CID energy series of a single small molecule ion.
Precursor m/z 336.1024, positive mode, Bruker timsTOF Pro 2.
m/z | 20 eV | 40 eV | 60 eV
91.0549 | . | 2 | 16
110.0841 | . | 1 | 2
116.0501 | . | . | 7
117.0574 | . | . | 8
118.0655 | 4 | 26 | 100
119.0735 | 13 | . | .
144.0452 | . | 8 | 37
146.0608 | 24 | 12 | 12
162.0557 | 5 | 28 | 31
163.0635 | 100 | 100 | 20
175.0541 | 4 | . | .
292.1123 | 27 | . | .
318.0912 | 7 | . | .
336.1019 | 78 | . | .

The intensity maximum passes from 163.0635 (C9H9NO2+) at low energy to 118.0655 (C8H8N+) at high energy.
- Adduct: [M+H]+
- Exercise: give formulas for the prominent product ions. 292.1123 C14H18N3O2S+; 163.0635 C9H9NO2+; 162.0557 C9H8NO2+; 146.0608 C9H8NO+; 144.0452 C9H6NO+; 119.0735 C8H9N+; 118.0655 C8H8N+; 91.0549 C7H7+
- MolecularFormula: C15H17N3O4S
- Any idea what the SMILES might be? CC(C)c1nc(S(=O)(=O)N2CCc3cc(C(=O)O)ccc32)c[nH]1
